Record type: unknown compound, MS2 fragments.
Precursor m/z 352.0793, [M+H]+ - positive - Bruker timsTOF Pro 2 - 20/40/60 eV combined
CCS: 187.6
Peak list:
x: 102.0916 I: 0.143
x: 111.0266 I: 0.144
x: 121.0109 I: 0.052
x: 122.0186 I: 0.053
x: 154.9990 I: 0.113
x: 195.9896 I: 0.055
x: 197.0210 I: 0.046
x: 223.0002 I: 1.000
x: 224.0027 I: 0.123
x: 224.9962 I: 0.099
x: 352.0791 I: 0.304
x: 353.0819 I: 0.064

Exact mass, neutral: 351.0711
Precursor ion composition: C15H18N3O3S2+
List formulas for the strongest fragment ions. 223.0002 C9H7N2OS2+, 197.0210 C8H9N2S2+, 102.0916 C5H12NO+
What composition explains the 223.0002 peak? C9H7N2OS2+
Q: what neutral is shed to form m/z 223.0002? C6H11NO2
Top-ranked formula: C15H17N3O3S2
Rings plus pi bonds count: 9
Substructure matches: amide; thiophene; thiazole
Tentative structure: Cc1ccc(-c2csc(NC(=O)C(=O)NCC3CCCO3)n2)s1
Annotated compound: N-[4-(5-methylthiophen-2-yl)-1,3-thiazol-2-yl]-N'-[(oxolan-2-yl)methyl]ethanediamide
